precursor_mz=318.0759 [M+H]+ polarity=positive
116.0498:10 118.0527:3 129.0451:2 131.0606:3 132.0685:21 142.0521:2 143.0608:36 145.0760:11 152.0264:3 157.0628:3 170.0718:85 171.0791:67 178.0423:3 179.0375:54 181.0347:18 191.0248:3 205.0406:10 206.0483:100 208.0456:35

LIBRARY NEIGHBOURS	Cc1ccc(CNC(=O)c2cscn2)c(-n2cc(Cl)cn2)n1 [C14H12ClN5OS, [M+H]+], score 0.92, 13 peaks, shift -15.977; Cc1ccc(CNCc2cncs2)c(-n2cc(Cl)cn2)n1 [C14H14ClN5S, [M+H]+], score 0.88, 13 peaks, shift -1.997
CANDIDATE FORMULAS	C14H12ClN5O2 (+2.1 ppm), C8H16FN3O7S (-2.1 ppm), C11H15F4NO3S (-7.1 ppm), C11H12FN3O7 (+8.5 ppm); 67 CHNOPSFCl formulas within 10 ppm
FORMULA	C14H12ClN5O2
FRAGMENTS	206.0483 C10H9ClN3+; 170.0718 C10H8N3+; 143.0608 C9H7N2+
SMILES	Cc1ccc(CNC(=O)c2ccon2)c(-n2cc(Cl)cn2)n1
INSTRUMENT	Bruker timsTOF Pro 2
COLLISION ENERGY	40 eV
CCS	170.4
